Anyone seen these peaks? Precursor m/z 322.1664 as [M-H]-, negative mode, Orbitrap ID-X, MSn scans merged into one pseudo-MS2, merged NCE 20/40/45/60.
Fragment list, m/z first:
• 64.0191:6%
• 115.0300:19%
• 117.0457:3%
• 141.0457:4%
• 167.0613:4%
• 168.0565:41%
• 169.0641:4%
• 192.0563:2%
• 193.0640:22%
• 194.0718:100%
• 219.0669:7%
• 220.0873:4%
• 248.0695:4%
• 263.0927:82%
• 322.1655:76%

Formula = C18H21N5O
Smiles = CC(CN(C)C)NC(=O)c1cccc2[nH]c(-c3ccncc3)nc12
